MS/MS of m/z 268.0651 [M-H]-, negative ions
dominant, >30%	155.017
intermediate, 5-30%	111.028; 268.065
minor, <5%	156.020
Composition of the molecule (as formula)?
C12H15NO4S
SMILES:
Cc1cc(C(=O)N2CCOCC2C(=O)O)c(C)s1
Instrument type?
Bruker timsTOF Pro 2
CE:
20 eV
Collision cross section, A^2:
163.0
